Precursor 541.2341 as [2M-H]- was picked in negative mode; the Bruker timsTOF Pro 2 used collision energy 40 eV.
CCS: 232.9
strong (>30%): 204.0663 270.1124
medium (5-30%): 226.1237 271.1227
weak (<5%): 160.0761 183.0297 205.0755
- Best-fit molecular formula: C16H17NO3
- Identify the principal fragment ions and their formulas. 270.1124 C16H16NO3-; 226.1237 C15H16NO-; 204.0663 C11H10NO3-; 160.0761 C10H10NO-
- Candidate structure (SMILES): O=C(O)c1cccc(CNC(=O)C2CC3C=CC2C3)c1
